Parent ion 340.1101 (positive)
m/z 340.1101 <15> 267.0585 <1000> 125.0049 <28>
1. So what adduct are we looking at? [M+H]+
2. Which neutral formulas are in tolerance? C10H21N5O4S2 (-2.0 ppm), C12H22ClN3O4S (+2.6 ppm), C10H13N9O5 (-3.4 ppm), C18H17N3O2S (-3.9 ppm), C11H22F4NO2PS (-4.9 ppm); 37 CHNOPSFCl formulas within 5 ppm
3. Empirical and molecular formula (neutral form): C18H17N3O2S
4. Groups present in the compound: amide; aniline nitrogen; benzene ring
5. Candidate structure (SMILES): CCC(=O)NC(=S)Nc1ccc(-c2nc3cc(C)ccc3o2)cc1
6. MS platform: Orbitrap ID-X
7. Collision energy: NCE 20%
